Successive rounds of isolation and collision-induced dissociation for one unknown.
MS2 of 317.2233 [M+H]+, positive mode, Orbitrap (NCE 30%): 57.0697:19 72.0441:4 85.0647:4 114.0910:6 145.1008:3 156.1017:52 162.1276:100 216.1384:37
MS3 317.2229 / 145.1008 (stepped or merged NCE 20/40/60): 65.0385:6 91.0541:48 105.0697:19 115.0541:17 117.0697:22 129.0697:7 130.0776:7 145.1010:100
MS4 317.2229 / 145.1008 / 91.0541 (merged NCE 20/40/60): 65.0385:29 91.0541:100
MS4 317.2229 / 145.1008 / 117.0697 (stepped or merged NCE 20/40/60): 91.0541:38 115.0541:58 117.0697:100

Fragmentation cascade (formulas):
C19H29N2O2+, minus C8H16N2O2 gives C11H13+, minus C4H6 gives C7H7+
C19H29N2O2+, minus C8H16N2O2 gives C11H13+, minus C2H4 gives C9H9+
formula: C19H28N2O2
smiles: CC(C)(C)C(=O)NCCC(=O)N1CCCC1Cc1ccccc1
